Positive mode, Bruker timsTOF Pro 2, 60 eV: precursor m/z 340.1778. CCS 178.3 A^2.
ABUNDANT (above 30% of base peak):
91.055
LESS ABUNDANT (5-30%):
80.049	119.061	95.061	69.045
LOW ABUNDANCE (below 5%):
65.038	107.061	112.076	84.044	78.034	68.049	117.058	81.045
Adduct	[M+H]+
Neutral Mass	339.1695
Candidate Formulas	C17H26ClN3O2 (-2.5 ppm), C18H21N5O2 (+2.9 ppm), C10H26ClN9S (-4.5 ppm); 32 CHNOPSFCl formulas within 10 ppm
Formula	C18H21N5O2
Fragments	119.061 C7H7N2+; 95.061 C5H7N2+; 91.055 C7H7+; 80.049 C5H6N+; 69.045 C3H5N2+
Diagnostic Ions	91.055 = benzyl/tropylium
Rdbe	11
Groups	methoxy; tertiary amine; benzene ring; pyrrolidine; imidazole
Smiles	COC1CC(c2ncc[nH]2)N(Cc2nc(Cc3ccccc3)no2)C1
